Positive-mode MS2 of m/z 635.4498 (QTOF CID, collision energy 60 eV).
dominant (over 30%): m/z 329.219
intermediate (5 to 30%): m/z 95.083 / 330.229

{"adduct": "[2M+Na]+", "formula": "C18H30N2O2", "smiles": "O=C(CC1CC2CCC1C2)N1CCC(N2CCOCC2)CC1"}
